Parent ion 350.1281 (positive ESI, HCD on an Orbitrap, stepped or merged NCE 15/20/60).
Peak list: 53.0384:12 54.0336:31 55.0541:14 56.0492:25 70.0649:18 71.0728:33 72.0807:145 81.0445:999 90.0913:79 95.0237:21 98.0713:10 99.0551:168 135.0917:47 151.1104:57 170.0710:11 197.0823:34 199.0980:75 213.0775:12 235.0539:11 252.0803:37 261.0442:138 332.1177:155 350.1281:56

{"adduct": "[M+H]+", "neutral_mass": "349.1209", "formula": "C15H19N5O3S", "rdbe": "9", "smiles": "c1cc(CNc2cc(C#N)ccc2S(=O)(=O)NCC(C)(C)O)[nH]n1"}
